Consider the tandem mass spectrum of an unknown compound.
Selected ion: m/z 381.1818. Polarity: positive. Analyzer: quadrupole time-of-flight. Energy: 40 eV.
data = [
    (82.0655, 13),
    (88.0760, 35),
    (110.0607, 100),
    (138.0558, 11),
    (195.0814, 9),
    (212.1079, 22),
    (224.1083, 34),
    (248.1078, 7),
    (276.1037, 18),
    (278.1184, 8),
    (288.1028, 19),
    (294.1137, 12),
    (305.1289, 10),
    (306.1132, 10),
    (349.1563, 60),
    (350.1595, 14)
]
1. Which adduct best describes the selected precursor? [M+H]+
2. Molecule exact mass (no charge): 380.1736
3. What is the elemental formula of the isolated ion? C22H25N2O4+
4. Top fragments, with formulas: 349.1563 C21H21N2O3+, 224.1083 C15H14NO+, 212.1079 C14H14NO+, 110.0607 C6H8NO+, 88.0760 C4H10NO+
5. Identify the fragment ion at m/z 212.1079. C14H14NO+
6. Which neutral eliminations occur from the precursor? CH4O (methanol) to 349.1563
7. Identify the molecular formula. C22H24N2O4
8. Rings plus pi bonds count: 12
9. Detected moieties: amide, lactam, methoxy, benzene ring
10. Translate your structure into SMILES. COCCN1CC(C(=O)Nc2cccc(-c3ccc4c(c3)CCO4)c2)CC1=O
